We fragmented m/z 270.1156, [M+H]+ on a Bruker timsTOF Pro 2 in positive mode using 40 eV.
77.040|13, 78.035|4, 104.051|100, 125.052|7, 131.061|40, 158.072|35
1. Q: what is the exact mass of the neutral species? 269.1077
2. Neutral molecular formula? C14H12FN5
3. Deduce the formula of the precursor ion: C14H13FN5+
4. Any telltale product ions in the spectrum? 77.040 = phenyl
5. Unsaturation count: 11
6. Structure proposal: Fc1cccnc1NCc1ccc(-n2cncn2)cc1
